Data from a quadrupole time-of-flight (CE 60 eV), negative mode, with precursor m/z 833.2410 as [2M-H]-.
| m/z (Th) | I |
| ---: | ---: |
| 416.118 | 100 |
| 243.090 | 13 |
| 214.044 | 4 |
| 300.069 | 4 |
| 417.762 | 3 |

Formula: C22H19N5O2S
Smiles: c1(NC(=O)c2cc(C(C)C)nc3onc(C)c23)ncc(Cc2ccc(C#N)cc2)s1
